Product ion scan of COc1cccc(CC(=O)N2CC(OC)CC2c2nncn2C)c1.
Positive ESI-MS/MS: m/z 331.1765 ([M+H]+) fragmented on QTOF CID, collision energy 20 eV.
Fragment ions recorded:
**high (> 30 %)** 183.125 [C8H15N4O+], 248.129 [C14H18NO3+], 331.178 [C17H23N4O3+]
**mid (5–30 %)** 84.057 [C3H6N3+], 100.077 [C5H10NO+]
**low (≤ 5 %)** 216.103 [C13H14NO2+]
Collision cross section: 176.4
